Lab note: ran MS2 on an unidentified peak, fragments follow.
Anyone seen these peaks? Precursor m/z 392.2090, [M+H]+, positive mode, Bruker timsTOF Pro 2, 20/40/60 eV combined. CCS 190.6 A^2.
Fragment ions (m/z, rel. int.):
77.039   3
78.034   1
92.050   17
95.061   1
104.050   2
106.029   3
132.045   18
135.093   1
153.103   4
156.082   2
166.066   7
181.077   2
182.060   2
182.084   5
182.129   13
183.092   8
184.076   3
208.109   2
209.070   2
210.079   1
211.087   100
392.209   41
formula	C22H25N5O2
smiles	Cn1cc(C2CN(C(=O)c3ccccc3NCc3cccnc3)CC2CO)cn1
name	[(3S,4R)-4-(1-methyl-1H-pyrazol-4-yl)-1-(2-{[(pyridin-3-yl)methyl]amino}benzoyl)pyrrolidin-3-yl]methanol
